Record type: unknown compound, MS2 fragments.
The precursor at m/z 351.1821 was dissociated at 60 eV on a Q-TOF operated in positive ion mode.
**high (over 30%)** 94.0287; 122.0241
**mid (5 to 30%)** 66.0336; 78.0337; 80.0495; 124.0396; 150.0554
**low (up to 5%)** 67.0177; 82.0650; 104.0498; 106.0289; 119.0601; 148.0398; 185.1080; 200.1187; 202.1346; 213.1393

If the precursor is [M+H]+, then M = 351.1821 - 1.0073 = 350.1748 Da.
formula_candidates=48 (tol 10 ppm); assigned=C20H22N4O2; error=+1.6 ppm; rdbe=12
So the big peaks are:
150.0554 C8H8NO2+, loss of C12H15N3
124.0396 C6H6NO2+, loss of C14H17N3
122.0241 C6H4NO2+, loss of C14H19N3
94.0287 C5H4NO+, loss of C15H19N3O
78.0337 C5H4N+, loss of C15H19N3O2
Fragment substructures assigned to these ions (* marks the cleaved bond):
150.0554 *C(=O)c1cccnc1OCC
124.0396 *Oc1ncccc1C(*)=O
122.0241 *Oc1ncccc1C(*)=O
94.0287 *Oc1ncccc1*
Identified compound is 2-[1-(2-ethoxypyridine-3-carbonyl)piperidin-4-yl]-1H-1,3-benzodiazole; C20H22N4O2; CCOc1ncccc1C(=O)N1CCC(c2nc3ccccc3[nH]2)CC1
